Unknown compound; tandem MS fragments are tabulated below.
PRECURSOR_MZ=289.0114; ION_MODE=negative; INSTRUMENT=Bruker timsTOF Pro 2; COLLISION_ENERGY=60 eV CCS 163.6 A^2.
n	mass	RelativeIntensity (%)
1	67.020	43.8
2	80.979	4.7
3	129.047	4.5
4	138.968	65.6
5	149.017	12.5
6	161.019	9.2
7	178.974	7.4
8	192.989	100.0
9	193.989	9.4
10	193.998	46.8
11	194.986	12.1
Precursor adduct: [M-H]-. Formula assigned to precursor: C13H9N2O2S2-. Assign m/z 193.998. C8H6N2S2-. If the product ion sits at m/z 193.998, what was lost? C5H3O2. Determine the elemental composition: C13H10N2O2S2. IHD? 10. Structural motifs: amide, furan, thiophene, thiazole. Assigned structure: C(=O)(Nc1sc(C)nc1-c1cccs1)c1ccco1.
